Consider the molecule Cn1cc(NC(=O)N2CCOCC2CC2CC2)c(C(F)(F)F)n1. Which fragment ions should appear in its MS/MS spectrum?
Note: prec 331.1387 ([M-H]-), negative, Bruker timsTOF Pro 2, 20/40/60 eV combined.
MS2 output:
big peaks (over 30%): 331.139, 175.000, 190.024
mid-size peaks (5 to 30%): 164.044
small peaks (up to 5%): 149.021
CCS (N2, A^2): 175.4
